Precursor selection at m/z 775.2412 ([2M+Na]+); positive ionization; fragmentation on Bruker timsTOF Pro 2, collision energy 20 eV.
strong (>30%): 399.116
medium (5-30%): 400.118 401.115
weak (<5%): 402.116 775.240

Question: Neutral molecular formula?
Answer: C19H21FN2O3S
